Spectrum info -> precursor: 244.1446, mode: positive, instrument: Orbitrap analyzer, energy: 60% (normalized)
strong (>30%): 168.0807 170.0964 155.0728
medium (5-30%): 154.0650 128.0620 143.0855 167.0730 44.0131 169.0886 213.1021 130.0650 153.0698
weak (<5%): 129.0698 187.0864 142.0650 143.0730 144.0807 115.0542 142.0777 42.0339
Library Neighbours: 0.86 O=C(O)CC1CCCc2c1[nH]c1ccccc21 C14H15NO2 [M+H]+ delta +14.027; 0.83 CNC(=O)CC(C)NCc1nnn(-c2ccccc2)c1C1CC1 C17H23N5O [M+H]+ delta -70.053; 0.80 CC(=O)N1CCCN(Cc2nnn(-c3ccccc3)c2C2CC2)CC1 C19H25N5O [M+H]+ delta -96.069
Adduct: [M+H]+
Neutral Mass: 243.1372
Formula: C14H17N3O
Groups: amide, secondary amine, benzene ring, indole
Smiles: CNC1CCc2[nH]c3ccc(C(N)=O)cc3c2C1
Name: Frovatriptan
